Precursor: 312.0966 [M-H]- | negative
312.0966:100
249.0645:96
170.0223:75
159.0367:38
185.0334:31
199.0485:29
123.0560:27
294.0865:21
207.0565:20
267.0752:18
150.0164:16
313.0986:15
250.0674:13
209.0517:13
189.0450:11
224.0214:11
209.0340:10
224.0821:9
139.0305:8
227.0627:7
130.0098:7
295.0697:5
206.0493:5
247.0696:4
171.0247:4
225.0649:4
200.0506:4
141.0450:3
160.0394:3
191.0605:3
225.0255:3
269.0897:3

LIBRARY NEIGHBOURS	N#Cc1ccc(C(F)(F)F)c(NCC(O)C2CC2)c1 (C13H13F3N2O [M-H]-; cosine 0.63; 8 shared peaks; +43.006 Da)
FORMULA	C14H14F3N3O2
SMILES	N#Cc1ccc(C(F)(F)F)c(N2CCCC(O)(C(N)=O)C2)c1
INSTRUMENT	Bruker timsTOF Pro 2
COLLISION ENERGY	20/40/60 eV combined
CCS	165.2
